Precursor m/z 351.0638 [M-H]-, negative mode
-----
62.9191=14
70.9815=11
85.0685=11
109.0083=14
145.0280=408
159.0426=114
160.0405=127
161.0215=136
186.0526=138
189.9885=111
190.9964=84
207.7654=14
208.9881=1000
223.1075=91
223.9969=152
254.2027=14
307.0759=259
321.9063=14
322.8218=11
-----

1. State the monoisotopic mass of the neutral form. 352.0705
2. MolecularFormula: C13H15F3N2O4S
3. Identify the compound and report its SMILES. O=C(O)CN1CCN(S(=O)(=O)c2cccc(C(F)(F)F)c2)CC1
4. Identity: 2-{4-[3-(trifluoromethyl)benzenesulfonyl]piperazin-1-yl}acetic acid
5. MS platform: Bruker timsTOF Pro 2
6. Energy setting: 40 eV
7. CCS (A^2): 179.6
